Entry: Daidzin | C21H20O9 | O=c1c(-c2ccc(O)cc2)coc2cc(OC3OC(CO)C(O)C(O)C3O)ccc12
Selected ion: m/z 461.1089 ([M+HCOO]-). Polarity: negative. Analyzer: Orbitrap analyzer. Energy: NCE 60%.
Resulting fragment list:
>30%:
252.0417 [C15H8O4-]; 253.0495 [C15H9O4-]
5-30%:
44.9977 [CHO2-]; 223.0391 [C14H7O3-]; 224.0468 [C14H8O3-]; 251.0340 [C15H7O4-]
<5%:
132.0209 [C8H4O2-]; 195.0441; 208.0519 [C14H8O2-]
